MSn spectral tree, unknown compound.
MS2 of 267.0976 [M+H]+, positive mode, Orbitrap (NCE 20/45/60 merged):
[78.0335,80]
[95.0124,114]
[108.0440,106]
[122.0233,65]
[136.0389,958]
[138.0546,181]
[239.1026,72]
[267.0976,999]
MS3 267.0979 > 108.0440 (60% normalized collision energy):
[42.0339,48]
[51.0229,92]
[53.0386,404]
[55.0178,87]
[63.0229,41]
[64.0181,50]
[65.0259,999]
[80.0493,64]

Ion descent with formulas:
C12H15N2O5+ -(C6H9NO4)-> C6H6NO+
{"formula": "C12H14N2O5", "smiles": "COc1ccc(C(=O)N2CCOC(C(=O)O)C2)cn1"}
